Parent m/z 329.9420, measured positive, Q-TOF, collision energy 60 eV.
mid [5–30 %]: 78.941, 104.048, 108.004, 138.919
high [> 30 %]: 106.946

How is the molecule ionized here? [M+H]+
What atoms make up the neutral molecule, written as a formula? C9H9Cl2NO4S2
Putative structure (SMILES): O=C(O)C1CC(NS(=O)(=O)c2cc(Cl)sc2Cl)C1
